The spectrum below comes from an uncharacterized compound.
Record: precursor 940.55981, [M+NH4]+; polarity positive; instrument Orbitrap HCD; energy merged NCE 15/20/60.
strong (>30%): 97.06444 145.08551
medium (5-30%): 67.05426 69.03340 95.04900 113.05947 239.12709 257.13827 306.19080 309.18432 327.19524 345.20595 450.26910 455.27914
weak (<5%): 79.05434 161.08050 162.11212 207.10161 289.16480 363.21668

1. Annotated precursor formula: C49H82NO16+
2. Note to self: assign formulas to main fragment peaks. 257.13827 C13H21O5+; 239.12709 C13H19O4+; 145.08551 C7H13O3+; 113.05947 C6H9O2+; 97.06444 C6H9O+; 95.04900 C6H7O+; 69.03340 C4H5O+; 67.05426 C5H7+
3. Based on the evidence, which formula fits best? C49H78O16
4. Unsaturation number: 11
5. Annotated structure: COC1CC(OC2C(C)OC(OC3C(C)OC(OC4CCC5(C)C(=CCC6(O)C5CC(OC(=O)C=C(C)C(C)C)C5(C)C(O)(C(C)=O)CCC65O)C4)CC3OC)CC2OC)OC(C)C1O
6. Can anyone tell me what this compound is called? Qingyangshengenin B
7. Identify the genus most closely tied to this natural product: Cynanchum
